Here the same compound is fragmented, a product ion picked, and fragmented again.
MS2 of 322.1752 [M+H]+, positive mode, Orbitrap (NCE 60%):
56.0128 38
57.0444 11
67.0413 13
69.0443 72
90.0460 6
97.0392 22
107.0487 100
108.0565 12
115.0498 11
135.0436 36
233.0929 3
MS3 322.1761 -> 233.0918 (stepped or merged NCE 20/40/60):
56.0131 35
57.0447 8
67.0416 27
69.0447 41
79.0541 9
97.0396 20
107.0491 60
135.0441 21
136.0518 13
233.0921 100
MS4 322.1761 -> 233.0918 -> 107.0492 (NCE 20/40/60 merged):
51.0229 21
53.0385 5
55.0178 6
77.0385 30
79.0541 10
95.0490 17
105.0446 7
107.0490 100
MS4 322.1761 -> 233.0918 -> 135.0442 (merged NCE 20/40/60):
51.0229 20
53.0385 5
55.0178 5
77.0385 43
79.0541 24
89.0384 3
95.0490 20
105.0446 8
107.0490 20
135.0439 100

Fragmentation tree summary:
C16H24N3O4+ -(C4H11NO)-> C12H13N2O3+ -(C5H6N2O2)-> C7H7O+
C16H24N3O4+ -(C4H11NO)-> C12H13N2O3+ -(C4H6N2O)-> C8H7O2+
{"formula": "C16H23N3O4", "smiles": "COc1cc(CNC(C)(C)CO)ccc1OCc1nc(C)no1"}
